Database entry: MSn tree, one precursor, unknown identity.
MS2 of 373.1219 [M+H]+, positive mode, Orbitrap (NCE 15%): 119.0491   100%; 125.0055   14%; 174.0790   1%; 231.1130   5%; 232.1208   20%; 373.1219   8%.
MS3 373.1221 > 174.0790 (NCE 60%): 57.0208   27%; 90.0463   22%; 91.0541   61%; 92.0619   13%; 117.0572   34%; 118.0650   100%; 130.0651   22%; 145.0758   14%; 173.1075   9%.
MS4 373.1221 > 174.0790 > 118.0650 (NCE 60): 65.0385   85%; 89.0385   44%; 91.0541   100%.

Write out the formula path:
C19H21N2O4S+ -(C9H11O3S)-> C10H10N2O+
1. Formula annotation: C19H20N2O4S
2. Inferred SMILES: COCCNc1oc(-c2ccccc2C)nc1S(=O)(=O)c1ccccc1
